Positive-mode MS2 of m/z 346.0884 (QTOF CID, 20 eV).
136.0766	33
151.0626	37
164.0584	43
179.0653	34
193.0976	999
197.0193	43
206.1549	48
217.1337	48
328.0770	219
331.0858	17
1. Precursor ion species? [M+H]+
2. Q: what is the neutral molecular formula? C15H20ClNO4S
3. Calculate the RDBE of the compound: 6
4. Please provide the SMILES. O=C(O)CCCC1CCCCN1S(=O)(=O)c1ccc(Cl)cc1
5. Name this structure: 4-[1-(4-chlorobenzenesulfonyl)piperidin-2-yl]butanoic acid
